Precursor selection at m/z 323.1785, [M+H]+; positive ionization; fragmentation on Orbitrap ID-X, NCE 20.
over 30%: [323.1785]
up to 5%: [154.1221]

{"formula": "C17H26N2O2S", "groups": "amide, tertiary amine, pyrrolidine, thiophene", "smiles": "c1(CCC(=O)NC2CCN(C3CCOCC3)C2)sccc1C"}
